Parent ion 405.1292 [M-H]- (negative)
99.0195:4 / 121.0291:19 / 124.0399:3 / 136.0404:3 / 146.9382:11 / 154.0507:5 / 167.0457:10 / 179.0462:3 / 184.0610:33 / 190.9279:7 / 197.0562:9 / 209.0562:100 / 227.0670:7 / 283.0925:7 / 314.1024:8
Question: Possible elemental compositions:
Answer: C12H25ClF2N6O3S (-0.2 ppm), C19H22N2O8 (-2.8 ppm), C11H24ClFN6O7 (-3.5 ppm), C14H19N10O3P (-3.6 ppm), C11H23FN4O11 (+4.3 ppm); 89 CHNOPSFCl formulas within 5 ppm
Question: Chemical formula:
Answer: C19H22N2O8
Question: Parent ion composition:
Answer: C19H21N2O8-
Question: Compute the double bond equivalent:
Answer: 10
Question: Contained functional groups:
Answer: ester; lactam; alcohol; benzene ring; piperazine
Question: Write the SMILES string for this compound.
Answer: C=C1CCOC2(C(O)C(C)(O)COC(=O)c3ccccc3)NC(=O)C1(O)NC2=O
Question: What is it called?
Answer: Bicyclomycin benzoate
Question: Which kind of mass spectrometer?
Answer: Orbitrap ID-X
Question: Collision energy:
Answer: 20% (normalized)
